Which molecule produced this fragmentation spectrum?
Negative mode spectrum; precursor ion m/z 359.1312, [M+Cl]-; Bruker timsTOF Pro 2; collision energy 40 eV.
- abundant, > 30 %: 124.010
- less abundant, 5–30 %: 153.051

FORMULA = C15H24N4O2S
SMILES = CCSc1ccc(NC(=O)NC(C)CN2CCOCC2)cn1
